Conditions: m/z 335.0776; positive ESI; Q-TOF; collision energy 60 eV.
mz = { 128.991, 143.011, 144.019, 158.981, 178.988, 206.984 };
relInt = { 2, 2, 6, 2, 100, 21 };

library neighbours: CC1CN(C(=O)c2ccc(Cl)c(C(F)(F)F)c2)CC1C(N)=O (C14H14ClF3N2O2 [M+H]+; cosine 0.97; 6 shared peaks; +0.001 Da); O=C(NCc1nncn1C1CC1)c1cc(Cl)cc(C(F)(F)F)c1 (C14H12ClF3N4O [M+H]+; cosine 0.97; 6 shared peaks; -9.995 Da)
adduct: [M+H]+
neutral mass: 334.0696
candidate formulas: C17H10N4O4 (+0.4 ppm), C14H14ClF3N2O2 (+2.2 ppm), C9H21Cl2N4O3P (-7.5 ppm), C12H13ClF6N2 (+9.5 ppm); 100 CHNOPSFCl formulas within 10 ppm
formula: C14H14ClF3N2O2
fragments: 206.984 C8H3ClF3O+; 178.988 C7H3ClF3+; 144.019 C7H3F3+
smiles: C(F)(F)(F)c1cc(C(=O)NCC2(C)CCC(=O)N2)ccc1Cl
